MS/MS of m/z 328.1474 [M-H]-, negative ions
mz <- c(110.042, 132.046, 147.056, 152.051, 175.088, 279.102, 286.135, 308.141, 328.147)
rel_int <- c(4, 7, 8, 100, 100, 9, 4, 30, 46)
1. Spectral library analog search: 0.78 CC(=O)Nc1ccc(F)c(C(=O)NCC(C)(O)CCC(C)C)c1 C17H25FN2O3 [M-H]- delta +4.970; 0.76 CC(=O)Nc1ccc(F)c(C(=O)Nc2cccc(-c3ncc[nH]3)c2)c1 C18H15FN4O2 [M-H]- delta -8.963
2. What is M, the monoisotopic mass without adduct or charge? 329.1540
3. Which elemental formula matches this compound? C18H20FN3O2
4. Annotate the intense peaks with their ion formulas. 308.141 C18H18N3O2-; 279.102 C16H13N3O2-; 175.088 C10H11N2O-; 152.051 C8H7FNO-; 147.056 C8H7N2O-
5. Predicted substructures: amide, aniline nitrogen, benzene ring, aryl fluoride
6. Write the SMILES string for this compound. c1(C(=O)Nc2ccc(C)cc2NCC)cc(NC(C)=O)ccc1F
7. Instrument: Bruker timsTOF Pro 2
8. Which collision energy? 20 eV
9. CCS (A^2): 188.0
